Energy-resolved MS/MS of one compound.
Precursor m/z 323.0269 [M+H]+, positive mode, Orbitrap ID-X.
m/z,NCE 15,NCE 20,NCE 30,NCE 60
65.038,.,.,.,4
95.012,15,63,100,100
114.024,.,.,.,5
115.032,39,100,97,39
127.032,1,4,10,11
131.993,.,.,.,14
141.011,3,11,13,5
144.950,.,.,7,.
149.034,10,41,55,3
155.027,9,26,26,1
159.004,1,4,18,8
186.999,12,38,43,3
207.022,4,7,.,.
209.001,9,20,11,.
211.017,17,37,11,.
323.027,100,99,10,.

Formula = C12H10N4O3S2
Smiles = Cc1csc(NC(=O)CSc2nnc(-c3ccco3)o2)n1
